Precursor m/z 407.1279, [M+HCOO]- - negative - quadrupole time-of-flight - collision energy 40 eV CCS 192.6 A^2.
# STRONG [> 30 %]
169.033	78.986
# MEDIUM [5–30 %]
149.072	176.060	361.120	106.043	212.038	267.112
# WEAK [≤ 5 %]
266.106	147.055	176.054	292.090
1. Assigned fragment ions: 361.120 C18H21N2O4S-; 176.060 C9H8N2O2-; 169.033 C8H9O2S-; 149.072 C8H9N2O-; 78.986 CH3O2S-
2. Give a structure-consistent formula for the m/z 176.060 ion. C9H8N2O2-
3. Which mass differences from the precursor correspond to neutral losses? CH2O2 (formic acid from the adduct) to 361.120
4. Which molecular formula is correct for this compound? C18H22N2O4S
5. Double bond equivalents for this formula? 9
6. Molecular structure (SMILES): N(Cc1ncc(C)c(OC)c1C)C(=O)c1cc(S(C)(=O)=O)ccc1C
